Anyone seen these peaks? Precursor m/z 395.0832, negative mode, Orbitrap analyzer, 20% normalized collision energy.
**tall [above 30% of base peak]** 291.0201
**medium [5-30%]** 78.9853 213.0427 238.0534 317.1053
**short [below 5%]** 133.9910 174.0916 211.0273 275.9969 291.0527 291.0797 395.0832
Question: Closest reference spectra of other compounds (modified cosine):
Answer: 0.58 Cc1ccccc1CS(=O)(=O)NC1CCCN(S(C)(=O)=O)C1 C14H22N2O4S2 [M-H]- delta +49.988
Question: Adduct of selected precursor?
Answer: [M-H]-
Question: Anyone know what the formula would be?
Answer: C18H21ClN2O4S
Question: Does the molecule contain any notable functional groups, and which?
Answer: amide; methoxy; sulfonamide; benzene ring; aryl chloride
Question: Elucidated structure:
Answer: COc1ccc(NC(=O)CN(CCc2ccccc2)S(C)(=O)=O)cc1Cl
Question: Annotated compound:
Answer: N-(3-chloro-4-methoxyphenyl)-2-[(methylsulfonyl)(2-phenylethyl)amino]acetamide
